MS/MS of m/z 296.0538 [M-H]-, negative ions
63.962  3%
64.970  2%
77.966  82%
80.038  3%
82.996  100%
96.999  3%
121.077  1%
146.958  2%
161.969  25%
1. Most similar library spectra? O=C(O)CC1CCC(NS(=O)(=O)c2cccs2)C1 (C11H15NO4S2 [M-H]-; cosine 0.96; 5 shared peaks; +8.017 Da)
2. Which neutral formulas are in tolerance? C20H11NS (-0.5 ppm), C12H15N3O2S2 (+1.7 ppm), C9H13F6NOS (-3.8 ppm), C7H7F4N7O2 (+4.5 ppm), C12H12FN3O3S (+9.2 ppm); 53 CHNOPSFCl formulas within 10 ppm
3. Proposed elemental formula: C12H15N3O2S2
4. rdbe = 7
5. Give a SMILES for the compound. C1CC(CNS(=O)(=O)c2cccs2)Cc2nccn21
6. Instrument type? Bruker timsTOF Pro 2
7. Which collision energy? 60 eV
8. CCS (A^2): 167.0
